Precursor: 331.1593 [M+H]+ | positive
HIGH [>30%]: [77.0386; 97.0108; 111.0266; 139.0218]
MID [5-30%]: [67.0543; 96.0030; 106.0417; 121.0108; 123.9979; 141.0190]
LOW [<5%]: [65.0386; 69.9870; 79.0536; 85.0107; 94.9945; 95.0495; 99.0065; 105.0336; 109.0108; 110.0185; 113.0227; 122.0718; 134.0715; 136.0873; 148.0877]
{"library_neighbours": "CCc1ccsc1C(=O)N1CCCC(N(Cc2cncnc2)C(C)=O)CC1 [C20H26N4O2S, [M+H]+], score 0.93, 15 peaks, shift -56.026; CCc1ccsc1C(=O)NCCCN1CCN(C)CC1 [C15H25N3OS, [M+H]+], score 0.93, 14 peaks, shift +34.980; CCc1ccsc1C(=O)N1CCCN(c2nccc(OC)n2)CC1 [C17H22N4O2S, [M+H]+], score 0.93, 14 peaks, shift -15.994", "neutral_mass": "330.1514", "formula": "C17H22N4OS", "fragments": "139.0218 C7H7OS+, 121.0108 C7H5S+, 111.0266 C6H7S+, 97.0108 C5H5S+, 67.0543 C5H7+", "groups": "amide; thiophene", "smiles": "CCc1ccsc1C(=O)N1CCCN(c2ccc(C)nn2)CC1", "instrument": "Bruker timsTOF Pro 2", "collision_energy": "60 eV", "ccs": "171.8"}
